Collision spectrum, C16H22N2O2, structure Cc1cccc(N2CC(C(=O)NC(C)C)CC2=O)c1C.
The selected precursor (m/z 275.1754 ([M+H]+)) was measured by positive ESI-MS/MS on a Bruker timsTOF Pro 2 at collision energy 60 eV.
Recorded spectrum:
77.039	41	C6H5+
79.055	42
91.055	22	C7H7+
103.055	34	C8H7+
105.070	100	C8H9+
107.086	11	C8H11+
117.058	4	C8H7N+
118.066	8	C8H8N+
119.074	14	C8H9N+
134.097	91	C9H12N+
144.081	6	C10H10N+
145.089	4	C10H11N+
CCS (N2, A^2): 168.7
